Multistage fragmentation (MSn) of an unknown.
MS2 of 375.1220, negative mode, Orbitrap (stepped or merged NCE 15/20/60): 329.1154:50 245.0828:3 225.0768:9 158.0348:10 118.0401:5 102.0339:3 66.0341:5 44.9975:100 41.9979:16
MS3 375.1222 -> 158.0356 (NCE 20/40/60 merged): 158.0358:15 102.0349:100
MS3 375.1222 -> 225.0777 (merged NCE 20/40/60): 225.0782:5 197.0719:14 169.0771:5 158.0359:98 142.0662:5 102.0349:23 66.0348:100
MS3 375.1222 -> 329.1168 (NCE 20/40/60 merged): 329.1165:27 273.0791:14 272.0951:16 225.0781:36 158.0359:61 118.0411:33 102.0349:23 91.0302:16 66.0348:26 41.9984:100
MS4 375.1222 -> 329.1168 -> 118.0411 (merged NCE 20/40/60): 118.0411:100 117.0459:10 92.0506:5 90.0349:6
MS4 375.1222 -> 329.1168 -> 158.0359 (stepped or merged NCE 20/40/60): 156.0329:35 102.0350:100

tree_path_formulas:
C16H16FN6O4- -(C8H12FN3O3)-> C8H4N3O-
C16H16FN6O4- -(C4H7FN2O3)-> C12H9N4O-
C16H16FN6O4- -(CH2O2)-> C15H14FN6O2- -(C9H10FN3O2)-> C6H4N3-
C16H16FN6O4- -(CH2O2)-> C15H14FN6O2- -(C7H10FN3O)-> C8H4N3O-
- By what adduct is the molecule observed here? [M+HCOO]-
- Predicted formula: C15H15FN6O2
- Resolved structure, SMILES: Cc1noc(C2CC(F)CN2C(=O)Cn2nnc3ccccc32)n1
